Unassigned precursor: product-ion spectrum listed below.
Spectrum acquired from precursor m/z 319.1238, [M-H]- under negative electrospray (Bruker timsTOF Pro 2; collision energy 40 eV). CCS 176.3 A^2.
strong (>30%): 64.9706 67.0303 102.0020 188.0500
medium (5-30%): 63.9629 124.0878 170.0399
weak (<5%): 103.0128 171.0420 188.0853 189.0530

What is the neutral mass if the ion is [M-H]-? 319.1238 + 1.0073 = 320.1311 Da.
The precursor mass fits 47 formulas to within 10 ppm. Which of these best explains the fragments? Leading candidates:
C13H14F2N8 +0.4 ppm, 76%
C15H20N4O2S +1.2 ppm, 100%
C12H21FN4O3S -2.4 ppm, 98%
C13H25N2O3PS -4.0 ppm, 100%
Equal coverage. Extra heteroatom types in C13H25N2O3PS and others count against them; C15H20N4O2S stands (+1.2 ppm, RDBE 8).
Subformula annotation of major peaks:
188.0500 C6H10N3O2S-, loss of C9H9N
102.0020 C3H4NOS-, loss of C12H15N3O
67.0303 C3H3N2-, loss of C12H16N2O2S
64.9706 HO2S-, loss of C15H18N4
63.9629 O2S-, loss of C15H19N4
Give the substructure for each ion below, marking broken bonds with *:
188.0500 *S(=O)(=O)NCCCn1cccn1
67.0303 *n1cccn1
Best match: C1Cc2ccccc2CN1S(=O)(=O)NCCCn1cccn1 [C15H20N4O2S]
